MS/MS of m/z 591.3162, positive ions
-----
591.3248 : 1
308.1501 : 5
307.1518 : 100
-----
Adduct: [2M+Na]+
Neutral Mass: 284.1637
Formula: C16H20N4O
Fragments: 307.1518 C16H20N4NaO+
Instrument: Bruker timsTOF Pro 2
Collision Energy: 20 eV
Ccs: 251.4
